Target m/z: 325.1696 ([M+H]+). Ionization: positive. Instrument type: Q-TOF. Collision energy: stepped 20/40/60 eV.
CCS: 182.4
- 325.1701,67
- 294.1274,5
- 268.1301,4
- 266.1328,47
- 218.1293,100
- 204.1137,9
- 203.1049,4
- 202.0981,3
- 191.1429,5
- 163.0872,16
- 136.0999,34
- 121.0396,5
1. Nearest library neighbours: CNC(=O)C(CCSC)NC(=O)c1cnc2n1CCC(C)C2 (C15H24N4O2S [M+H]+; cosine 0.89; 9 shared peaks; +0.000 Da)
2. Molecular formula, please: C15H24N4O2S
3. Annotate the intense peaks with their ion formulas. 266.1328 C13H20N3OS+, 218.1293 C12H16N3O+, 204.1137 C11H14N3O+, 163.0872 C9H11N2O+, 136.0999 C8H12N2+
4. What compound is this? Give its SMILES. CNC(=O)C(CCSC)NC(=O)c1cnc2n1CCCC2C
